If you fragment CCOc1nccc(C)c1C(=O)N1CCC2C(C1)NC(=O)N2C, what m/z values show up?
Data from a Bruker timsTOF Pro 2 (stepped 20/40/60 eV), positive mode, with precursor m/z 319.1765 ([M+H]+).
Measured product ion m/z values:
80.050 160
108.045 28
136.040 999
156.114 70
164.071 465
291.146 170
319.177 260
CCS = 171.6
